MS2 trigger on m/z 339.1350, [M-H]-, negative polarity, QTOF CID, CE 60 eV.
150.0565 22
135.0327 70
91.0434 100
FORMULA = C19H20N2O4
GROUPS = ester; amide; methoxy; benzene ring
SMILES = COC(=O)c1ccc(NC(=O)CC(NC(C)=O)c2ccccc2)cc1
